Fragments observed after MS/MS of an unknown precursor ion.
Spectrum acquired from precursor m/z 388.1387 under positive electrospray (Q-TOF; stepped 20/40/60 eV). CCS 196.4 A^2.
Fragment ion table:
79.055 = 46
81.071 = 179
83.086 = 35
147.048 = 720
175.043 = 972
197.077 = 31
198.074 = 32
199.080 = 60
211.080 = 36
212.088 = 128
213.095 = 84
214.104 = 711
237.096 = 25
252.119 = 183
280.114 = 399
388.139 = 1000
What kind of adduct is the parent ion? [M+H]+. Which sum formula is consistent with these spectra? C21H22FNO3S. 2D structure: C1CN(C(=O)CC2CCCS(=O)(=O)C2)c2ccc(-c3cccc(F)c3)cc21.
